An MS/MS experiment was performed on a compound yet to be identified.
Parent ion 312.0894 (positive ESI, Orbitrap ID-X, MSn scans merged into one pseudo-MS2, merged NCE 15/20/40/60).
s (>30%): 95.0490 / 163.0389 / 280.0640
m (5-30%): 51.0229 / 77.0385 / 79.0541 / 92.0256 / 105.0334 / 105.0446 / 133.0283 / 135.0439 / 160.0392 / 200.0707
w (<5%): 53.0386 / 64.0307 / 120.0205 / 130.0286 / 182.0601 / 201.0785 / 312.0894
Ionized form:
[M+H]+
Formula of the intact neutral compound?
C14H17NO5S
Connectivity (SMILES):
COC(=O)c1ccccc1C(=O)N1CCC(S(C)(=O)=O)C1
